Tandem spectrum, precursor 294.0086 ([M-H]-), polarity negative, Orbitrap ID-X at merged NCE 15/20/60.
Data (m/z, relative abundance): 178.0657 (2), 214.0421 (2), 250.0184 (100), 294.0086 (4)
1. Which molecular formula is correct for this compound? C14H11Cl2NO2
2. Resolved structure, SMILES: c1cccc(CC(=O)O)c1Nc1c(Cl)cccc1Cl
3. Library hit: diclofenac
